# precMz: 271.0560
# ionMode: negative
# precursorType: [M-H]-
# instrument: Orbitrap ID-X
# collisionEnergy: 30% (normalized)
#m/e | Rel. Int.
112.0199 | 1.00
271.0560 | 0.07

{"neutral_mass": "272.0631", "precursor_ion": "C11H12FN2O3S-", "formula": "C11H13FN2O3S", "rdbe": "6", "groups": "amide; sulfonamide; pyridine; aryl fluoride", "smiles": "Fc1ccc(S(=O)(=O)NC(=O)C2CCCC2)nc1"}
